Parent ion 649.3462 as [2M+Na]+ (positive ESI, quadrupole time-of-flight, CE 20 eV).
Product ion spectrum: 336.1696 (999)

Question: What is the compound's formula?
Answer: C18H23N3O2
Question: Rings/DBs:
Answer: 9
